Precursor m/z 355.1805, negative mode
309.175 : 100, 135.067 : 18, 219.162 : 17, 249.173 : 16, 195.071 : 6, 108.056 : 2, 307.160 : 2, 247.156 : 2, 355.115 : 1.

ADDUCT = [M+HCOO]-
CANDIDATE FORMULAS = C15H26N4OS (-1.4 ppm), C16H32Cl2O (-2.3 ppm), C10H21F3N8 (-5.9 ppm); 20 CHNOPSFCl formulas within 10 ppm
FORMULA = C15H26N4OS
FRAGMENTS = 309.175 C15H25N4OS-; 249.173 C13H21N4O-; 219.162 C12H19N4-; 195.071 C8H11N4S-; 135.067 C6H7N4-
SMILES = CC(C)(C)CC(CO)Nc1cc(N2CCSCC2)ncn1
INSTRUMENT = Bruker timsTOF Pro 2
COLLISION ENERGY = stepped 20/40/60 eV
CCS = 190.2
